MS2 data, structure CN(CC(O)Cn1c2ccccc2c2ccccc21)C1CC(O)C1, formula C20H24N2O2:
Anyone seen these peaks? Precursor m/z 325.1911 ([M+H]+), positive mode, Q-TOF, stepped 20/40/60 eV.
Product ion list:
big peaks (over 30%): 180.0815 / 325.1917
mid-size peaks (5 to 30%): 152.0627 / 153.0699 / 206.0964
small peaks (up to 5%): 88.0760 / 114.0922 / 151.0550 / 158.1183 / 167.0740 / 191.0737 / 204.0812 / 205.0885 / 224.1067 / 255.1493
